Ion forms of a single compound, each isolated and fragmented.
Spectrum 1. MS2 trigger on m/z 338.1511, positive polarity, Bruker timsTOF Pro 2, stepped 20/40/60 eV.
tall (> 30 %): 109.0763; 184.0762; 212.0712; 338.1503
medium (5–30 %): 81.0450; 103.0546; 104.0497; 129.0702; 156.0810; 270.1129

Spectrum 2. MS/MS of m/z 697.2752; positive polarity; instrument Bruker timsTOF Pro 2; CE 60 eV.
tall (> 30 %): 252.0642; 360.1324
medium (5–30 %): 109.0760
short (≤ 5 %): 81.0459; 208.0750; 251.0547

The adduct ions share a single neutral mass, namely 337.1438 from 338.1511 as [M+H]+, 337.1430 from 697.2752 as [2M+Na]+.
{"formula": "C19H19N3O3", "fragments": "from the [2M+Na]+ precursor, 360.1324 C19H19N3NaO3+, 252.0642 C13H11NNaO3+, 208.0750 C14H10NO+, 109.0760 C6H9N2+", "smiles": "CC(Cn1cccn1)OC(=O)c1nc(-c2ccccc2)oc1C1CC1"}
